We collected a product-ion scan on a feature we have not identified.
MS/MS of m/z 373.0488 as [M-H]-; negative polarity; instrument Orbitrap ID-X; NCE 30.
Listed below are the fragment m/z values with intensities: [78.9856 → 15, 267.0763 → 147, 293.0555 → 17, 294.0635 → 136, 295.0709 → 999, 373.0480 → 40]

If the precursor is [M-H]-, then M = 373.0488 + 1.0073 = 374.0561 Da.
Within 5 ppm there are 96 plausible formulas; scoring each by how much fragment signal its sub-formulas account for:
C12H14F4N2O5S +0.3 ppm, 100%
C11H15N6O5PS -0.4 ppm, 100%
C11H20F5O2PS2 -0.5 ppm, 100%
C17H14N2O6S -3.2 ppm, 100%
Tied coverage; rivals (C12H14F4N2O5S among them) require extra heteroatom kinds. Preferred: C17H14N2O6S, -3.2 ppm, RDBE 12.
Assigned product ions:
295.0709 C16H11N2O4-, loss of CH2O2S
294.0635 C16H10N2O4-, loss of CH3O2S
267.0763 C15H11N2O3-, loss of C2H2O3S
Fragment-to-structure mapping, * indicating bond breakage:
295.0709 *Nc1cc2occ(NC=O)c(=O)c2cc1Oc1ccccc1
294.0635 *Nc1cc2occ(NC=O)c(=O)c2cc1Oc1ccccc1
267.0763 *Nc1cc2occ(N*)c(=O)c2cc1Oc1ccccc1
Identification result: Iguratimod (C17H14N2O6S) with SMILES N(c1cc2occ(NC=O)c(=O)c2cc1Oc1ccccc1)S(C)(=O)=O.
